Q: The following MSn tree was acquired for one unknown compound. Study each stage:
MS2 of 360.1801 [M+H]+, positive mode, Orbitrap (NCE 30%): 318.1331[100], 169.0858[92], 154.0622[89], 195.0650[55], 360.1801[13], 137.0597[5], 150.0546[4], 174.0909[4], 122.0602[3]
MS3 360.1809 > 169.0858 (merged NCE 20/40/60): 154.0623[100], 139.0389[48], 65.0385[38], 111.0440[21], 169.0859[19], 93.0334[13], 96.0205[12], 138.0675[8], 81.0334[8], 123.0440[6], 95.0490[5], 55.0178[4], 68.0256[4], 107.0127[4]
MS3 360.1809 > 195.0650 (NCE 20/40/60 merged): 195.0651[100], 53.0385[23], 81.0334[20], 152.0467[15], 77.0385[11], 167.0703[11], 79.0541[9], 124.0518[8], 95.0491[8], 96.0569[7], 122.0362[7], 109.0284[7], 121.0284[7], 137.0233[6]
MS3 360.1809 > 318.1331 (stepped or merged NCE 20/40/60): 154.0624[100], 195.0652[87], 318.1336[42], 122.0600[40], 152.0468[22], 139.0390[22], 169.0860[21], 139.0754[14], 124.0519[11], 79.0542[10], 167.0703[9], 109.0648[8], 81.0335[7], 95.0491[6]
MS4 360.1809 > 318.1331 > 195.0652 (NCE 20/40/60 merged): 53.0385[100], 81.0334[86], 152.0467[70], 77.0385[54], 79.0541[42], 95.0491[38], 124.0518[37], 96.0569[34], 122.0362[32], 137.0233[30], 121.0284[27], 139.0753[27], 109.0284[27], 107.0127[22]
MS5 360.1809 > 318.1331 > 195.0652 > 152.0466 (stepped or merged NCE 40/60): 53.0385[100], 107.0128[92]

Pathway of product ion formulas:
C20H26NO5+ -(C11H13NO2)-> C9H13O3+
C20H26NO5+ -(C10H15NO)-> C10H11O4+
C20H26NO5+ -(C3H6)-> C17H20NO5+ -(C7H9NO)-> C10H11O4+ -(C2H3O)-> C8H8O3+
formula: C20H25NO5
smiles: COc1cc(C(=O)Nc2cc(C)c(O)cc2C(C)C)cc(OC)c1OC
